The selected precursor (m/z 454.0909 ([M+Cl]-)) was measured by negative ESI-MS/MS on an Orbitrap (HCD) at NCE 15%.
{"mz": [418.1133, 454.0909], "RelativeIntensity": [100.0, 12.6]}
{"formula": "C19H16F3N5O3", "rdbe": "13", "smiles": "O=C(Cn1nc(-c2cccnc2)n(C2CC2)c1=O)Nc1ccc(OC(F)(F)F)cc1"}
